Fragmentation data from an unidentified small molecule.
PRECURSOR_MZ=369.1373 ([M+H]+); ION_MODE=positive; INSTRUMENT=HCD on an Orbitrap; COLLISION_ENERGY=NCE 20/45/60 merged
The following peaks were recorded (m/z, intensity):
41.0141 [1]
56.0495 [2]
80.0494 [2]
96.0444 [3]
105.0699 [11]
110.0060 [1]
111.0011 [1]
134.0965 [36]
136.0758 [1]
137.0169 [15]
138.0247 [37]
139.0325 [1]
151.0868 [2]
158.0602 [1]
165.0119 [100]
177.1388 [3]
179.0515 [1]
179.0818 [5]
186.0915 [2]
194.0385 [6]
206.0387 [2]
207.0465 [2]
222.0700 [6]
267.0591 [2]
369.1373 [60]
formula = C19H20N4O2S
smiles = N1CCCN(C(=O)Cc2csc3nccn23)C(Cc2ccccc2)C1=O
